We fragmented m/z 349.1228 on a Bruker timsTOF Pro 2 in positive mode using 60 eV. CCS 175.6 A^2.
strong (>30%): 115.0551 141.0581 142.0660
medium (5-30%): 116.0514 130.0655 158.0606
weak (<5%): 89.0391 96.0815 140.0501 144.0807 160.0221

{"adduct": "[M+H]+", "formula": "C17H20N2O4S", "smiles": "Cc1ccc2cccnc2c1S(=O)(=O)N1CCC(C(=O)O)C(C)C1", "name": "3-methyl-1-[(7-methylquinolin-8-yl)sulfonyl]piperidine-4-carboxylic acid"}
